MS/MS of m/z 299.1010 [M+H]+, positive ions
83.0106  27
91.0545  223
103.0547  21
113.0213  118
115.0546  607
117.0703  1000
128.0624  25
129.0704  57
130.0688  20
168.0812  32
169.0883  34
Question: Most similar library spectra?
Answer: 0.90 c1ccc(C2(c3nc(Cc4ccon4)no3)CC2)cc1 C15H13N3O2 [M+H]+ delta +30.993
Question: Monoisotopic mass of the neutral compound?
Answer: 298.0929
Question: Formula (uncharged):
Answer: C14H13F3N2O2
Question: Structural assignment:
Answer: FC(F)(F)COCc1noc(C2(c3ccccc3)CC2)n1
Question: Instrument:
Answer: Bruker timsTOF Pro 2
Question: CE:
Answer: 40 eV
Question: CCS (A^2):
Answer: 158.1
